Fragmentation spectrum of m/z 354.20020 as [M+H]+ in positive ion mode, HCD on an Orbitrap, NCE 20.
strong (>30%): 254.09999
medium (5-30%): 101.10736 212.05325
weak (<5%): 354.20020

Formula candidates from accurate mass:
C21H27N3S (+1.0 ppm), C17H30ClF2NO2 (-1.1 ppm), C13H23N9O3 (+1.5 ppm), C11H25F2N9S (+2.1 ppm); 15 CHNOPSFCl formulas within 5 ppm
Predicted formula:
C21H27N3S
Q: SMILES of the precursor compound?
CC(C)c1ccc2c(c1)C(N1CCN(C)CC1)Cc1cccnc1S2
